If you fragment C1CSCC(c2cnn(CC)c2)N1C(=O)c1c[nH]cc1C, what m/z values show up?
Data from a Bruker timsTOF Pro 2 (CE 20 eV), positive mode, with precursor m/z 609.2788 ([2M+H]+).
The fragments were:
high (over 30%): [305.144 [C15H21N4OS+]]
low (up to 5%): [209.071]
Collision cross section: 250.5
